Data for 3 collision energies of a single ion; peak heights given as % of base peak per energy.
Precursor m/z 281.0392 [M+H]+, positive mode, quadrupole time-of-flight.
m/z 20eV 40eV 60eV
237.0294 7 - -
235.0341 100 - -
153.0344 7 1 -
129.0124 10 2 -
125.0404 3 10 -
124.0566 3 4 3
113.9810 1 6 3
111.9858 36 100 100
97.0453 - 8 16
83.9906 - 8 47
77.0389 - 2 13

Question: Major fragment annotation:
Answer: 235.0341 C11H8FN2OS+; 125.0404 C7H6FO+; 97.0453 C6H6F+; 83.9906 C3H2NS+; 77.0389 C6H5+
Question: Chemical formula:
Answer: C12H9FN2O3S
Question: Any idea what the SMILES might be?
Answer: O=C(NC(C(=O)O)c1ccccc1F)c1cscn1
